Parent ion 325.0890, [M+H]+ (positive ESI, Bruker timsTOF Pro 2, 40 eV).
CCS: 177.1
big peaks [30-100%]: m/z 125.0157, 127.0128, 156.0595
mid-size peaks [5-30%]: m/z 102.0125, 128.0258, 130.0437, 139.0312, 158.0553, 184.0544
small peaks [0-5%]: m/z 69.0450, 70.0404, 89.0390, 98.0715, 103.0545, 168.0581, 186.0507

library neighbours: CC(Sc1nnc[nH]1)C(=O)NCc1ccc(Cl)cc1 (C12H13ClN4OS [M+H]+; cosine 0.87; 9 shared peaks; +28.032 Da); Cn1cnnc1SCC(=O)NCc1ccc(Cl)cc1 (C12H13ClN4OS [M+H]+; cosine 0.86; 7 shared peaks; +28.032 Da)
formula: C14H17ClN4OS
fragments: 184.0544 C7H10N3OS+; 156.0595 C6H10N3S+; 125.0157 C7H6Cl+
smiles: CCn1cnnc1SC(C)C(=O)NCc1ccc(Cl)cc1
